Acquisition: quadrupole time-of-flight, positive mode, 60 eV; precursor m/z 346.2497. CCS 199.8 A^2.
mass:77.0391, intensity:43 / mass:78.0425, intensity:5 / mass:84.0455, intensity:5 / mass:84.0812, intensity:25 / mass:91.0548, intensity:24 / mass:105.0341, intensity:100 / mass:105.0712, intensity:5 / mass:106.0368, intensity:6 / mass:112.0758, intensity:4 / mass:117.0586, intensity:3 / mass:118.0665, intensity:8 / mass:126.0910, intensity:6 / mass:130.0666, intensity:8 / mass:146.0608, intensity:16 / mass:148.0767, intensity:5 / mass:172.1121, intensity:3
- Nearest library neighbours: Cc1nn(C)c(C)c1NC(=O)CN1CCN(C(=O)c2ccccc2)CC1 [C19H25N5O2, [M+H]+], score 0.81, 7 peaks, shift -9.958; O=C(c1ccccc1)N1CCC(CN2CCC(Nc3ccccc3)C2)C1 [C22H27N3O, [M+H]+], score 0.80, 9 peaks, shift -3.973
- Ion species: [M+H]+
- Formulas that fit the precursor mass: C20H31N3O2 (+2.3 ppm), C18H36NO3P (-2.5 ppm), C15H31F4N3O (+6.1 ppm); 14 CHNOPSFCl formulas within 10 ppm
- Neutral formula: C20H31N3O2
- MS2 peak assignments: 105.0341 C7H5O+, 84.0812 C5H10N+, 77.0391 C6H5+
- Diagnostic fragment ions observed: 105.0341 = benzoyl, 91.0548 = benzyl/tropylium, 84.0812 = tetrahydropyridinium (piperidine type), 77.0391 = phenyl
- Identify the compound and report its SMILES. CNC1CCCN(C(=O)c2ccc(CN3CC(C)OC(C)C3)cc2)C1
- Record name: 1-{4-[(2,6-dimethylmorpholin-4-yl)methyl]benzoyl}-N-methylpiperidin-3-amine
